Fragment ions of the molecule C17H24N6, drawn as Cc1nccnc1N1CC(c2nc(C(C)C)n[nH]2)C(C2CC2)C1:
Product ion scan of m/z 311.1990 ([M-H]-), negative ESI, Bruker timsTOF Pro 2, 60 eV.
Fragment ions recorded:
M/Z|relative abundance
107.0476|78
108.0566|111
123.0792|133
158.0726|61
174.1038|999
175.1114|50
190.1358|29
227.1047|30
